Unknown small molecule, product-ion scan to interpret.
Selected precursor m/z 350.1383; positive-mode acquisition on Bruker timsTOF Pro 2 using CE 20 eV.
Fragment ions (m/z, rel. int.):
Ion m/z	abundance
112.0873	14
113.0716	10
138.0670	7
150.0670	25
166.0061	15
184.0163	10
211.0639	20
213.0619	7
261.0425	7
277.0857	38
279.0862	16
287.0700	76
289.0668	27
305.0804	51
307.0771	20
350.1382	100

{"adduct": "[M+H]+", "neutral_mass": "349.1306", "fragments": "305.0804 C14H14ClN4O2+; 287.0700 C14H12ClN4O+; 277.0857 C13H14ClN4O+; 211.0639 C10H12ClN2O+; 150.0670 C7H8N3O+", "formula": "C16H20ClN5O2", "groups": "amide; aniline nitrogen; benzene ring; pyrazole; aryl chloride", "smiles": "CCNC(=O)c1ccc(Cl)cc1NCC(=O)Nc1cc(C)nn1C"}
